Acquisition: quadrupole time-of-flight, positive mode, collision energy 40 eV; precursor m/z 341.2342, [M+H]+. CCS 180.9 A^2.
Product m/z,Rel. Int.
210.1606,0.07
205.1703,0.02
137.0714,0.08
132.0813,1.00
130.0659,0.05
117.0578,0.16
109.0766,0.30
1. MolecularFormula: C20H28N4O
2. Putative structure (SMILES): Cc1n[nH]c(C)c1CC(=O)N(CC(C)C)C1CCCc2cccnc21
